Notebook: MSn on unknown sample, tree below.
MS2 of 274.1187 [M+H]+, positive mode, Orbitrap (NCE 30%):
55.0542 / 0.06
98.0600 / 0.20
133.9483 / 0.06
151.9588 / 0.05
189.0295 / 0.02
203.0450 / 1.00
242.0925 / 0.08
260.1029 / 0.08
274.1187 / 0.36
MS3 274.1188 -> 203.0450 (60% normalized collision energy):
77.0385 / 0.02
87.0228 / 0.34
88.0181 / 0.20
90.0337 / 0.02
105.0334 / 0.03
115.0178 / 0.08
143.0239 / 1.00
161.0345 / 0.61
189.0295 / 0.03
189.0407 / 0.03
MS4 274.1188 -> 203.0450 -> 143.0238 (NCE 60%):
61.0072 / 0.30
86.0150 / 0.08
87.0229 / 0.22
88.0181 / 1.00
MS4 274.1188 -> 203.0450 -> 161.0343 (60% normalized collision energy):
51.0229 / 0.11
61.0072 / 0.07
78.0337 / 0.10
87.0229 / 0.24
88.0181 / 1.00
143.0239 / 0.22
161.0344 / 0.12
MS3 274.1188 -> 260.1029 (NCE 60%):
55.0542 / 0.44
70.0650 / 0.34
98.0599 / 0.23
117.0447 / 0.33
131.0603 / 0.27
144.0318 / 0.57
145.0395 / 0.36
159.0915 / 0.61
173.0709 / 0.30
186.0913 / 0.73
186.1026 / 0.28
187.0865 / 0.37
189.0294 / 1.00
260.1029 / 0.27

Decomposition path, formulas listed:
C14H16N3O3+ -(C4H9N)-> C10H7N2O3+ -(C2H4O2)-> C8H3N2O+
C14H16N3O3+ -(C4H9N)-> C10H7N2O3+ -(C2H2O)-> C8H5N2O2+
C14H16N3O3+ -(CH2)-> C13H14N3O3+
{"formula": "C14H15N3O3", "smiles": "COC(=O)c1n[nH]c2ccc(C(=O)N3CCCC3)cc12"}
